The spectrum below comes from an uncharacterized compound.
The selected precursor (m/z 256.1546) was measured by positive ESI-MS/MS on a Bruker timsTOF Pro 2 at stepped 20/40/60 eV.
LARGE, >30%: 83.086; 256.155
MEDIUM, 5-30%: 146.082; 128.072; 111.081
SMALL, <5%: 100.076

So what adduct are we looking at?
[M+H]+
Best-matching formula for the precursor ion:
C13H22NO4+
Exercise: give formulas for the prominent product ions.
146.082 C6H12NO3+; 128.072 C6H10NO2+; 111.081 C7H11O+; 100.076 C5H10NO+; 83.086 C6H11+
Peak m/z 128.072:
C6H10NO2+
Which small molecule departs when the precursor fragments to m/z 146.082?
C7H10O
What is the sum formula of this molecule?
C13H21NO4
Ring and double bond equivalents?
4
Can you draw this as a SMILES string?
OC1(C(=O)O)CCN(C(=O)C2(C)CCCC2)CC1
